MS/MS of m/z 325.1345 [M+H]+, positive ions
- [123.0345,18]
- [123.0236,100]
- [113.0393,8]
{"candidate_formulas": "C12H25N2O4PS (-0.1 ppm), C19H17FN2O2 (-0.6 ppm), C9H15F3N8O2 (+0.7 ppm), C13H23Cl2FN4 (-3.6 ppm), C12H14F2N8O (+4.2 ppm); 28 CHNOPSFCl formulas within 5 ppm", "formula": "C19H17FN2O2", "fragments": "123.0236 C7H4FO+", "groups": "amide; benzene ring; piperidine; aryl fluoride", "smiles": "O=C(c1ccc(F)cc1)N1CCC(c2nc3ccccc3o2)CC1", "instrument": "Orbitrap ID-X", "collision_energy": "60% (normalized)"}
